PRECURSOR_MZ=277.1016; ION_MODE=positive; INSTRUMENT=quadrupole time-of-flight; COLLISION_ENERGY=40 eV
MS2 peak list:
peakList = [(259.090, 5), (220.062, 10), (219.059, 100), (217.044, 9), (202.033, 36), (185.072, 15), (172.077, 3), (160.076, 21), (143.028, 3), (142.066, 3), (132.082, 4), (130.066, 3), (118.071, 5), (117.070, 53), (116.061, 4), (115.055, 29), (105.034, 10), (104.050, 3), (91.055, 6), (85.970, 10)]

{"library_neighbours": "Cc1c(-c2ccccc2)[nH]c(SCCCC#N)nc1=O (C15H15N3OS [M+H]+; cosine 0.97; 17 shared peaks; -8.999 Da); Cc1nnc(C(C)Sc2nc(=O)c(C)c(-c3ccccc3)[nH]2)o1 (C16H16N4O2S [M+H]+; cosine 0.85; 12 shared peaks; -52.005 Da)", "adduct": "[M+H]+", "neutral_mass": "276.0932", "candidate_formulas": "C7H16N8S2 (+1.4 ppm), C14H16N2O2S (+3.9 ppm), C8H18F2N2O4S (-4.4 ppm), C6H12F4N6O2 (-5.3 ppm), C12H18FO4P (+6.0 ppm); 36 CHNOPSFCl formulas within 10 ppm", "formula": "C14H16N2O2S", "fragments": "259.090 C14H15N2OS+, 219.059 C11H11N2OS+, 217.044 C11H9N2OS+, 202.033 C11H8NOS+, 185.072 C11H9N2O+", "groups": "alcohol; thioether; benzene ring; pyrimidine", "name": "2-[(3-hydroxypropyl)sulfanyl]-5-methyl-6-phenyl-1,4-dihydropyrimidin-4-one", "smiles": "Cc1c(-c2ccccc2)[nH]c(SCCCO)nc1=O"}
